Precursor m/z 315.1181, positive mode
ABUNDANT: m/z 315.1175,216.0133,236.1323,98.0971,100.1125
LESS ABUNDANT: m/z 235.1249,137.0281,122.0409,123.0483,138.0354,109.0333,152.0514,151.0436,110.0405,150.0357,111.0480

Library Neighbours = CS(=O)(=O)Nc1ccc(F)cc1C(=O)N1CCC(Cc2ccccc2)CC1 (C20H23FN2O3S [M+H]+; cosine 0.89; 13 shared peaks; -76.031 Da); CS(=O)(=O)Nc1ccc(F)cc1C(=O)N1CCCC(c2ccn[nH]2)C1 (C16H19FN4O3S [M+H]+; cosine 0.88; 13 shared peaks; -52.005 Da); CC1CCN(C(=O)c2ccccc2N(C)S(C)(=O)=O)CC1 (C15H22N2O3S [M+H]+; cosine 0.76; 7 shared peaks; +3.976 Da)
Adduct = [M+H]+
Formula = C14H19FN2O3S
Groups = amide, aniline nitrogen, sulfonamide, benzene ring, piperidine, aryl fluoride
Smiles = CC1CCCN(C(=O)c2cc(F)ccc2NS(C)(=O)=O)C1
Instrument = Bruker timsTOF Pro 2
Collision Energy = stepped 20/40/60 eV
Ccs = 166.3
